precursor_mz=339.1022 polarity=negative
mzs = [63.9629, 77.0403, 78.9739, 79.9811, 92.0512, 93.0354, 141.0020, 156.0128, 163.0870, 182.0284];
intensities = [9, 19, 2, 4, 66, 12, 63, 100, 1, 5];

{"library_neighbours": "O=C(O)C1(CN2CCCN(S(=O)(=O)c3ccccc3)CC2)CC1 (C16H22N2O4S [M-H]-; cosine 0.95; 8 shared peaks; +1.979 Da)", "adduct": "[M-H]-", "neutral_mass": "340.1093", "formula": "C15H20N2O5S", "fragments": "156.0128 C6H6NO2S-; 141.0020 C6H5O2S-; 93.0354 C6H5O-; 92.0512 C6H6N-; 77.0403 C6H5-", "groups": "carboxylic acid; amide; sulfonamide; benzene ring", "smiles": "CC(NS(=O)(=O)c1ccccc1)C(=O)NC(CC(=O)O)C1CC1", "instrument": "Bruker timsTOF Pro 2", "collision_energy": "60 eV", "ccs": "173.8"}
